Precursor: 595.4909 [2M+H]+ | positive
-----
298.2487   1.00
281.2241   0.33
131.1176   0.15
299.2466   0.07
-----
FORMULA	C16H31N3O2
GROUPS	amide, urea, long alkyl chain
SMILES	CC(C)(C)C(NC(=O)NCC1CCCCCCC1)C(N)=O
INSTRUMENT	Bruker timsTOF Pro 2
COLLISION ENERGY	20 eV
CCS	254.9
